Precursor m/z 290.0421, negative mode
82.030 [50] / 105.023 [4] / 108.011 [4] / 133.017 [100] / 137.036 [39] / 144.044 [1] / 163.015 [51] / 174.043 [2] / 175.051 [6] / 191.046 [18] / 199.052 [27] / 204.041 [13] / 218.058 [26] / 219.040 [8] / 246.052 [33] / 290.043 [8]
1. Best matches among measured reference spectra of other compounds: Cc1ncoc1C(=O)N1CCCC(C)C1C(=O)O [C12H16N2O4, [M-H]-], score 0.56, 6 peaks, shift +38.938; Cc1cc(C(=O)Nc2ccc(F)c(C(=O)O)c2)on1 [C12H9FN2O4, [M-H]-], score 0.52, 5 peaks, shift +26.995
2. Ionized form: [M-H]-
3. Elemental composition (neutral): C12H9N3O6
4. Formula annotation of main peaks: 246.052 C11H8N3O4-; 218.058 C10H8N3O3-; 204.041 C9H6N3O3-; 199.052 C11H7N2O2-; 163.015 C7H3N2O3-; 137.036 C6H5N2O2-; 133.017 C7H3NO2-; 82.030 C4H4NO-
5. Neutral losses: CO2 (carbon dioxide) to 246.052
6. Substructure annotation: carboxylic acid, amide, nitro, benzene ring
7. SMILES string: Cc1cc(C(=O)Nc2cc(C(=O)O)cc([N+](=O)[O-])c2)no1
8. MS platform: Bruker timsTOF Pro 2
9. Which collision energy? 20 eV
10. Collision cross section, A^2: 170.9
